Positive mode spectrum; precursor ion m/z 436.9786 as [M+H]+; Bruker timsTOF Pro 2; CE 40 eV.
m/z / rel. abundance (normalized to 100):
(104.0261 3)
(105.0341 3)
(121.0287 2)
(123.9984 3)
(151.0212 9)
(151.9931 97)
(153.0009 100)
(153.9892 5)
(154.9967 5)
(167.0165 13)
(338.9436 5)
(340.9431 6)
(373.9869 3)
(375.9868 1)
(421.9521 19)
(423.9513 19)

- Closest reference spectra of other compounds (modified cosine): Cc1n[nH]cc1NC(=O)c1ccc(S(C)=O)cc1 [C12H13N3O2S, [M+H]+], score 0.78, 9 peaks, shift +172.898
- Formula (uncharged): C15H12BrF3N2O3S
- Can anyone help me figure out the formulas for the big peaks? 421.9521 C14H10BrF3N2O3S+; 338.9436 C12H8BrN2O3S+; 167.0165 C8H7O2S+; 153.0009 C7H5O2S+; 151.0212 C8H7OS+; 104.0261 C7H4O+
- Observed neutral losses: CH3 (a methyl radical) to 421.9521
- Count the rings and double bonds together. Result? 9
- Give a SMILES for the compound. CS(=O)c1ccc(C(=O)Nc2cc(Br)cnc2OCC(F)(F)F)cc1
